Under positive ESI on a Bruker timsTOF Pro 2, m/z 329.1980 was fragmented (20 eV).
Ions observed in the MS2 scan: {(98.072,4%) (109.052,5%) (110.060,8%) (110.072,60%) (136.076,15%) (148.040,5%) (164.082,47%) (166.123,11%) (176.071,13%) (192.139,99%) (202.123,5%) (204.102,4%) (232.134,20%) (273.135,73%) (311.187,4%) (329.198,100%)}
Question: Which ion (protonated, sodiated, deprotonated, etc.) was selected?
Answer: [M+H]+
Question: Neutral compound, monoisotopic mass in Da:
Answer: 328.1899
Question: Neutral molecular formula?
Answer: C18H24N4O2
Question: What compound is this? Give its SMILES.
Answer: CC(C)COc1cccc(NC2CCN(c3cnn(C)c3)C2=O)c1
